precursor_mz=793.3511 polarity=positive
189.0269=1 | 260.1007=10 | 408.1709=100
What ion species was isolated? [2M+Na]+
Formula: C21H24FN3O3
Which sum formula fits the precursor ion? C42H48F2N6NaO6+
Fragment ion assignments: 260.1007 C11H15N3NaO3+
Suggested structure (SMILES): Cc1ccc(F)cc1C1(c2noc(C3CCC(C(=O)N4CCCC4)O3)n2)CC1
MS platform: Bruker timsTOF Pro 2
Collision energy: 60 eV
CCS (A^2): 258.5
